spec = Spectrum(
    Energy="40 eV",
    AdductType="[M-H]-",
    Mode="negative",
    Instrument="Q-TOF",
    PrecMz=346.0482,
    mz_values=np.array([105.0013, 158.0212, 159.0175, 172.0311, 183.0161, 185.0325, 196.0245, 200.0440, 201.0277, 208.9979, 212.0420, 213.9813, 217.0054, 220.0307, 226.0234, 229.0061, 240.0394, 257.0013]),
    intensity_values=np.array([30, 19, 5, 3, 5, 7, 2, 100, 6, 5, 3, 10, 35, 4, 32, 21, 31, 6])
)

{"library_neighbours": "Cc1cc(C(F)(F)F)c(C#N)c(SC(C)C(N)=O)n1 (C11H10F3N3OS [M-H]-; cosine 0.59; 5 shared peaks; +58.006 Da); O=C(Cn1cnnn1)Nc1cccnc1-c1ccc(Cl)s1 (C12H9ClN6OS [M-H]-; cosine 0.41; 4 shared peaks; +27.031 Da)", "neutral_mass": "347.0551", "candidate_formulas": "C13H12F3N3O3S (+0.9 ppm), C11H9N9O3S (+1.6 ppm), C13H10ClN7O3 (+6.1 ppm), C14H19FNO2PS2 (-6.9 ppm); 108 CHNOPSFCl formulas within 10 ppm", "formula": "C13H12F3N3O3S", "precursor_ion": "C13H11F3N3O3S-", "fragments": "257.0013 C10H4F3N2OS-, 217.0054 C8H4F3N2S-, 208.9979 C9H3F2N2S-, 185.0325 C8H4F3N2-, 183.0161 C8H2F3N2-", "groups": "amide; imide; nitrile; carbamate; thioether; pyridine; trifluoromethyl", "smiles": "FC(F)(F)c1cc(C)nc(SCC(=O)NC(=O)OCC)c1C#N"}
